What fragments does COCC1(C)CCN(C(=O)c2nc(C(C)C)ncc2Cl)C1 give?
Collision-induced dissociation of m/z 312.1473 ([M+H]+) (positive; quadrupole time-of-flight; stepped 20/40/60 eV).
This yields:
- ABUNDANT: 312.1482 [C15H23ClN3O2+],112.9905 [C4H2ClN2+],155.0378 [C7H8ClN2+]
- LESS ABUNDANT: 85.9792,82.0656 [C5H8N+],280.1221 [C14H19ClN3O+],212.0594 [C9H11ClN3O+],81.0700 [C6H9+],97.0886 [C6H11N+],96.0809 [C6H10N+],79.0544 [C6H7+],157.0531 [C7H10ClN2+]
- LOW ABUNDANCE: 200.0592 [C8H11ClN3O+],183.0326 [C8H8ClN2O+]
